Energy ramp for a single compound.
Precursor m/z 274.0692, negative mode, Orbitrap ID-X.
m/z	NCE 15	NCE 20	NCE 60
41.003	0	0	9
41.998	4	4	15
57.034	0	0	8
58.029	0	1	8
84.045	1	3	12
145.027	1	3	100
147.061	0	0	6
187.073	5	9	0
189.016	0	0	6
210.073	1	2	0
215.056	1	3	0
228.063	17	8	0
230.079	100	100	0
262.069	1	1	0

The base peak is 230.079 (C11H11F3NO-) when the collision energy is low and 145.027 (C7H4F3-) when it is high.
ADDUCT: [M-H]-
FRAGMENTS: 230.079 C11H11F3NO-, 228.063 C11H9F3NO-, 145.027 C7H4F3-, 84.045 C4H6NO-, 41.998 CNO-
FORMULA: C12H12F3NO3
SMILES: CC(=O)NC(C)(C(=O)O)c1cccc(C(F)(F)F)c1
